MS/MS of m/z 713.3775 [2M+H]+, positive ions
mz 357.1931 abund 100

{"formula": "C19H24N4O3", "precursor_ion": "C38H49N8O6+", "rdbe": "10", "instrument": "Bruker timsTOF Pro 2", "collision_energy": "20 eV", "ccs": "249.4"}
